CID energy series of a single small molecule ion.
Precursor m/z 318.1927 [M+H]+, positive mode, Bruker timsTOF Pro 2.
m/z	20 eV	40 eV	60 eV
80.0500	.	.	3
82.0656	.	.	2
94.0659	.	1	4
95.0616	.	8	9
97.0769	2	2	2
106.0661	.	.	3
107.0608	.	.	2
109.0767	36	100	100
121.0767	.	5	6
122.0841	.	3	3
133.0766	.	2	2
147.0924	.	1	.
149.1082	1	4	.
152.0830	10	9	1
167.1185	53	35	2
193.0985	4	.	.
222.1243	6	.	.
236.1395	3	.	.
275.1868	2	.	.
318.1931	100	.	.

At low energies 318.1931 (C16H24N5O2+) dominates the spectrum; 109.0767 (C6H9N2+) does so at high energies.
formula: C16H23N5O2
smiles: Cc1cc(CNC(=O)C2CCCOC2c2ccnn2C)n(C)n1
